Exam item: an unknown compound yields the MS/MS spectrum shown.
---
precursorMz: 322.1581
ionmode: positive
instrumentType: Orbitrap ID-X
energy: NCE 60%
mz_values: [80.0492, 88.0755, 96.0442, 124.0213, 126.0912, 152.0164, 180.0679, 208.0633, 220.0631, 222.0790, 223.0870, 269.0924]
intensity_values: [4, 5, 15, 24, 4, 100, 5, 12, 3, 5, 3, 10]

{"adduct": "[M+H]+", "formula": "C16H23N3O2S", "name": "2-(methylsulfanyl)-N-{[1-(morpholin-4-yl)cyclobutyl]methyl}pyridine-3-carboxamide", "smiles": "CSc1ncccc1C(=O)NCC1(N2CCOCC2)CCC1"}
